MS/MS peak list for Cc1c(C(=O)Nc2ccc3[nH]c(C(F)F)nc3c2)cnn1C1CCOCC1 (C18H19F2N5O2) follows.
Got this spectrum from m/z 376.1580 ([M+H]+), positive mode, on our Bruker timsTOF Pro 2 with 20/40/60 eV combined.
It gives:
intense, 30-100%: 376.159 [C18H20F2N5O2+] 292.101 [C13H12F2N5O+] 109.040
moderate, 5-30%: 184.069 [C8H8F2N3+] 164.063 210.048 [C9H6F2N3O+] 304.101 [C14H12F2N5O+] 190.042 [C9H5FN3O+] 185.059
faint, 0-5%: 196.069 133.064 222.048 182.053 [C8H6F2N3+] 165.046 346.148 [C17H18F2N5O+] 234.048
Ion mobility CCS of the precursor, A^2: 201.1
